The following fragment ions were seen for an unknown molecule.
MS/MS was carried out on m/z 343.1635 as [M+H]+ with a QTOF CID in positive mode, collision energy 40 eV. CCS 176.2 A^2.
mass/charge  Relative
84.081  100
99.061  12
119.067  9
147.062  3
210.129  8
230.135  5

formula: C17H21F3N2O2
smiles: c1(F)cccnc1OC1CCCN(C(=O)C2CCCC(F)(F)C2)C1
